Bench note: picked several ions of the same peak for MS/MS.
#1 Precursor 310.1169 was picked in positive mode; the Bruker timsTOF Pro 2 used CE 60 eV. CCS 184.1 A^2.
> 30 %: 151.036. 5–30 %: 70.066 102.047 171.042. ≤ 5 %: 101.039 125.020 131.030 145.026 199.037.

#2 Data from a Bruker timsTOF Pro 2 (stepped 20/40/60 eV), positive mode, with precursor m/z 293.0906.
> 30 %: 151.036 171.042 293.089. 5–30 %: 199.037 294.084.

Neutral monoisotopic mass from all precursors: 309.1096 from 310.1169 as [M+H]+, 309.1099 from 293.0906 as [M+H-NH3]+.
Q: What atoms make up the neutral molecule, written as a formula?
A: C15H14F3N3O
Q: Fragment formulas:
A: from the [M+H]+ precursor, 171.042 C9H6F3+; 151.036 C9H5F2+; 145.026 C7H4F3+; 70.066 C4H8N+
Q: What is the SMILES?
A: c1(C=Cc2nc(C3(N)CCC3)no2)cccc(C(F)(F)F)c1
